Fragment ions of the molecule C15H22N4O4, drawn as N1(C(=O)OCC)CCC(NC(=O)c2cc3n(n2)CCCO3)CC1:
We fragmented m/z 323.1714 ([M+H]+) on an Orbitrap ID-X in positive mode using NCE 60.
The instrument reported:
169.061;100 C7H9N2O3+
151.050;21 C7H7N2O2+
150.066;10 C7H8N3O+
128.070;6 C6H10NO2+
95.024;3 C4H3N2O+
84.080;37 C5H10N+
68.013;2 C3H2NO+
67.054;3 C5H7+
56.049;11 C3H6N+
55.054;3 C4H7+
